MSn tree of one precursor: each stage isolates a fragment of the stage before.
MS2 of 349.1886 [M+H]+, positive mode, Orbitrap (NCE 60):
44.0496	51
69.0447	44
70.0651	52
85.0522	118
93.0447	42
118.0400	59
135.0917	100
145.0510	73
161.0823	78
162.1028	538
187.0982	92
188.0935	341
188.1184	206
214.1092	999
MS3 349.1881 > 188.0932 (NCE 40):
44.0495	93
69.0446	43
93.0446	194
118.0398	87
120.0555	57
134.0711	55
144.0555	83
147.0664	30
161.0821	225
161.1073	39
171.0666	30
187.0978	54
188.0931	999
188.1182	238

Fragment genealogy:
C18H21N8+ -(C9H11N3)-> C9H10N5+
- What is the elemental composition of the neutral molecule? C18H20N8
- Predicted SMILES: c1cn(-c2cc(N3CCN(c4cc(C5CC5)ncn4)CC3)ncn2)cn1
- Identity: 4-[4-(6-cyclopropylpyrimidin-4-yl)piperazin-1-yl]-6-(1H-imidazol-1-yl)pyrimidine
